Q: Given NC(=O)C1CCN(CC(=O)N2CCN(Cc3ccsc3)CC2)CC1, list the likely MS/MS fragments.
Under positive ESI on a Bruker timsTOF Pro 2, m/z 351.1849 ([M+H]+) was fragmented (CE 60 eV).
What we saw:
strong (>30%): 96.0812 [C6H10N+] 98.0605 [C5H8NO+] 112.0761 [C6H10NO+] 141.1029 [C7H13N2O+]
medium (5-30%): 84.0810 [C5H10N+] 94.0657 [C6H8N+] 97.0110 [C5H5S+] 124.0764 [C7H10NO+]
